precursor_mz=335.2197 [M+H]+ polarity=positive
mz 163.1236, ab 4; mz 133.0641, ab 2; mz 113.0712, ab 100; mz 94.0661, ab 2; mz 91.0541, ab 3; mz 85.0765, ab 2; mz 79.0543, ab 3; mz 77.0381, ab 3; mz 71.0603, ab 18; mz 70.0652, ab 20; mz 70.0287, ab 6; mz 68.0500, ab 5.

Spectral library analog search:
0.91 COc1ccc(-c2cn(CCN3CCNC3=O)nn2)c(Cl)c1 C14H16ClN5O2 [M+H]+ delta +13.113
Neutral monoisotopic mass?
334.2117
Proposed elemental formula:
C16H26N6O2
Structure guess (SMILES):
COCc1n[nH]c(C2CN(CCN3CCNC3=O)CC2C2CC2)n1
MS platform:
Bruker timsTOF Pro 2
Collision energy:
60 eV
Collision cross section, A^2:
183.9
